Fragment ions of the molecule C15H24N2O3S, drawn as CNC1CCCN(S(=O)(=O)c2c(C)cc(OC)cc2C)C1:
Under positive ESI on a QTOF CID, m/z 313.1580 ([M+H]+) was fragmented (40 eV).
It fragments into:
strong (>30%): 135.0812 [C9H11O+]
medium (5-30%): 103.0554 [C8H7+] 105.0710 [C8H9+] 151.0761 199.0432 [C9H11O3S+]
weak (<5%): 79.0559 [C6H7+] 84.0818 [C5H10N+] 91.0555 [C7H7+] 120.0579 [C8H8O+]
